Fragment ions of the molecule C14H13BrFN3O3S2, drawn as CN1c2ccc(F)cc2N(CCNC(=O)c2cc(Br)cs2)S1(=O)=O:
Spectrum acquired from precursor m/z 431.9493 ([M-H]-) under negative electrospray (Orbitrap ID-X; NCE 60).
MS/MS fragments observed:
**ABUNDANT (>30%)** 135.0356, 185.9894, 201.0130
**LESS ABUNDANT (5-30%)** 91.0295, 117.0452 [C7H5N2-], 122.0278
**LOW ABUNDANCE (<5%)** 102.0219, 137.0513
